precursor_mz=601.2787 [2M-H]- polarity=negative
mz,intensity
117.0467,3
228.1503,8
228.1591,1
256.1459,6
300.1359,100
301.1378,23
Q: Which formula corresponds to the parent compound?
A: C16H19N3O3
Q: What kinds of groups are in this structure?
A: carboxylic acid; amide; nitrile; pyridine; piperidine
Q: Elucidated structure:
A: Cc1nc(C(=O)N2CCCC(CCC(=O)O)C2)ccc1C#N
Q: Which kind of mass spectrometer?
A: Bruker timsTOF Pro 2
Q: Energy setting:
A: 40 eV
Q: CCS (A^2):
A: 236.1
